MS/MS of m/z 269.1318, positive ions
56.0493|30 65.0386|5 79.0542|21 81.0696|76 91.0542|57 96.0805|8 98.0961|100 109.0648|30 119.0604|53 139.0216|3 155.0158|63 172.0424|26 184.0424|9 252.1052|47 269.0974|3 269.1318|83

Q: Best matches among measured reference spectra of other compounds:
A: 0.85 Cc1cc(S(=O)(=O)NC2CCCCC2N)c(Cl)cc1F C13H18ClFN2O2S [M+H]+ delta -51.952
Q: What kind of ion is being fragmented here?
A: [M+H]+
Q: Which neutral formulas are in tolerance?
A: C13H20N2O2S (-0.1 ppm), C11H22FO4P (+2.0 ppm), C8H21ClN6S (+3.1 ppm), C10H18F2N2O4 (+4.0 ppm), C10H21FN2O3S (-4.4 ppm); 9 CHNOPSFCl formulas within 5 ppm
Q: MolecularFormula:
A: C13H20N2O2S
Q: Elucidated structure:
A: Cc1ccc(S(=O)(=O)NC2CCCCC2N)cc1
Q: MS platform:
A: Orbitrap ID-X
Q: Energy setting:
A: NCE 20/30/60 merged
